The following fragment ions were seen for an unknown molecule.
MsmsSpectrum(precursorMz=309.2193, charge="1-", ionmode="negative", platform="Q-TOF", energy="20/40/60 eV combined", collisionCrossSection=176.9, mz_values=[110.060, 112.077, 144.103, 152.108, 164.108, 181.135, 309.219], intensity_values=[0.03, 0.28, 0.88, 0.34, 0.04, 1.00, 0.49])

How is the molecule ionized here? [M-H]-. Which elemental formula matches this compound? C17H30N2O3. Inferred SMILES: CCC(C)(C)C(O)C(=O)N1CCCC(C(=O)NCC2CC2)C1.
